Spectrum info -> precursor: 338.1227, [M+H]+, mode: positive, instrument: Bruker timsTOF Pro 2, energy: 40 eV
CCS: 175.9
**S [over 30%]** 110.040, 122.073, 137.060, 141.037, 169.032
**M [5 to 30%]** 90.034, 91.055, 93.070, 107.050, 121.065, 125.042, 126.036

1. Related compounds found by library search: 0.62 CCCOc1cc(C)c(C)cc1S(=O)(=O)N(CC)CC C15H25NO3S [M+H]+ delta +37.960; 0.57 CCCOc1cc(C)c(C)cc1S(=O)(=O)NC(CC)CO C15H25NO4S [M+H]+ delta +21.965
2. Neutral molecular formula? C17H20FNO3S
3. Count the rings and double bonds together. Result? 8
4. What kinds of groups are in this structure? aniline nitrogen; sulfonamide; benzene ring; aryl fluoride
5. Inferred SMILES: CCCOc1cc(C)c(C)cc1S(=O)(=O)Nc1ccccc1F
